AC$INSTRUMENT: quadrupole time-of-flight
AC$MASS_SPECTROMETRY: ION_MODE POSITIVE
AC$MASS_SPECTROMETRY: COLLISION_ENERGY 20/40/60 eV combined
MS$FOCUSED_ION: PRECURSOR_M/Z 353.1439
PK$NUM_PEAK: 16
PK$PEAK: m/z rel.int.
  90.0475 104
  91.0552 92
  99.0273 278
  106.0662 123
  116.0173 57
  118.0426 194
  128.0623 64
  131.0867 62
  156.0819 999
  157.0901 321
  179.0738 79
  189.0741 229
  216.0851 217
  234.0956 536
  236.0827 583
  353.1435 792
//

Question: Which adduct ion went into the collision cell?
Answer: [M+H]+
Question: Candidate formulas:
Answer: C19H20N4OS (+2.4 ppm), C15H23ClF6 (-7.5 ppm), C10H19F2N8O2P (+8.4 ppm), C9H15F3N10O2 (+9.9 ppm); 77 CHNOPSFCl formulas within 10 ppm
Question: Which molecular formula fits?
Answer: C19H20N4OS
Question: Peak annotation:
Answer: 236.0827 C14H10N3O+, 234.0956 C13H16NOS+, 157.0901 C11H11N+, 156.0819 C11H10N+, 99.0273 C5H7S+
Question: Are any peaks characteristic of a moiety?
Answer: 91.0552 = benzyl/tropylium
Question: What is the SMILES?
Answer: O=C(NC1CCSCC1)c1ccc(Cn2nnc3ccccc32)cc1
Question: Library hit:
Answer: 4-[(1H-1,2,3-benzotriazol-1-yl)methyl]-N-(thian-4-yl)benzamide
